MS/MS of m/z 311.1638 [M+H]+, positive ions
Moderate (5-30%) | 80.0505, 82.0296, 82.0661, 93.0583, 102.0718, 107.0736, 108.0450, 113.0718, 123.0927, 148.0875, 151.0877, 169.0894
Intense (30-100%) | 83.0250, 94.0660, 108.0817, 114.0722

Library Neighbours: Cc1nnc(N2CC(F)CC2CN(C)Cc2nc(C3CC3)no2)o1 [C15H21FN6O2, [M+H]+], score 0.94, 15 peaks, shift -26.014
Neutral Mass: 310.1554
Candidate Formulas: C13H19FN6O2 (+3.8 ppm), C14H28Cl2N2O (-4.3 ppm), C12H23FN2O6 (+8.1 ppm); 32 CHNOPSFCl formulas within 10 ppm
Formula: C13H19FN6O2
Fragments: 169.0894 C7H10FN4+; 114.0722 C6H9FN+; 102.0718 C5H9FN+; 82.0661 C5H8N+
Smiles: Cc1noc(CN(C)CC2CC(F)CN2c2nnc(C)o2)n1
Instrument: Bruker timsTOF Pro 2
Collision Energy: 60 eV
